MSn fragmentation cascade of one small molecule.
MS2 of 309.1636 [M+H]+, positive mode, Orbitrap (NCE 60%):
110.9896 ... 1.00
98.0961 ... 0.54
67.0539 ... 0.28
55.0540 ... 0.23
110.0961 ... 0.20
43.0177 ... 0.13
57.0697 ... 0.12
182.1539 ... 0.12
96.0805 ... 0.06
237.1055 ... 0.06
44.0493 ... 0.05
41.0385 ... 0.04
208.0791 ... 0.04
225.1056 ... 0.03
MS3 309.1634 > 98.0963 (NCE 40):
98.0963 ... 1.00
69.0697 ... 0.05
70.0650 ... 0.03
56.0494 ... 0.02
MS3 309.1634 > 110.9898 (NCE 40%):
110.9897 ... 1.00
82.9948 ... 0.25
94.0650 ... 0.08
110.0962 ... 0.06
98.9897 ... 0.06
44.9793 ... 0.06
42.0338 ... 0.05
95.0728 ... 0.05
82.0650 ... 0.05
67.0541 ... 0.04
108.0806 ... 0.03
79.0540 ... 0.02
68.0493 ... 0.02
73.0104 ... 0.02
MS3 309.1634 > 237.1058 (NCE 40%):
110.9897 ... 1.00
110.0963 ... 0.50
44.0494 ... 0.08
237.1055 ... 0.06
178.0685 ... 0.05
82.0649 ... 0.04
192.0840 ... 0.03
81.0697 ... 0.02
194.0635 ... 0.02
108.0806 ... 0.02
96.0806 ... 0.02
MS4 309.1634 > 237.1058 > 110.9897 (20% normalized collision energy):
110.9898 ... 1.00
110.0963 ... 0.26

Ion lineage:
C16H25N2O2S+ -(C10H13NO2S)-> C6H12N+
C16H25N2O2S+ -(C11H22N2O)-> C5H3OS+
C16H25N2O2S+ -(C4H8O)-> C12H17N2OS+ -(C7H14N2)-> C5H3OS+
Q: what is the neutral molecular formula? C16H24N2O2S
Annotated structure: O=C(NCC1CCN(C2CCOCC2)CC1)c1cccs1
